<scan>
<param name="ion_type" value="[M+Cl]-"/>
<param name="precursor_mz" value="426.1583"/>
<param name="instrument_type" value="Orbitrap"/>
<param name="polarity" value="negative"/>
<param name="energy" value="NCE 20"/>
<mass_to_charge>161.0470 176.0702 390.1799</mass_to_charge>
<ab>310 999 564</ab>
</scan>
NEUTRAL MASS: 391.1896
CANDIDATE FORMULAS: C23H25N3O3 (-1.8 ppm), C16H30F4NO3P (-2.7 ppm), C15H32ClF2N3O2S (+4.4 ppm), C21H24F3N3O (+4.5 ppm); 38 CHNOPSFCl formulas within 5 ppm
FORMULA: C23H25N3O3
PRECURSOR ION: C23H25ClN3O3-
FRAGMENTS: 390.1799 C23H24N3O3-; 176.0702 C10H10NO2-
SMILES: CCC1=Nc2ccccc2N=C(NC(=O)C2CC2)C1c1ccc(OC)c(OC)c1
